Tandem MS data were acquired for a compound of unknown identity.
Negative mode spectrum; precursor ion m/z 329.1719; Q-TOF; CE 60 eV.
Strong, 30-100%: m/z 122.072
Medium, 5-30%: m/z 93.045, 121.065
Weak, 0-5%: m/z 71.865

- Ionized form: [M-H]-
- Which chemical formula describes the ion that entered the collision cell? C16H21N6O2-
- Assign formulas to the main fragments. 122.072 C6H8N3-, 93.045 C5H5N2-
- Formula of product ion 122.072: C6H8N3-
- MolecularFormula: C16H22N6O2
- Determine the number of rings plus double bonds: 9
- Which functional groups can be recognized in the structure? amide; methoxy; pyrrolidine; pyrazole
- Suggested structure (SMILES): C(=O)(c1cnn(C2CCC2)c1)N1CC(OC)CC1c1nc(C)n[nH]1
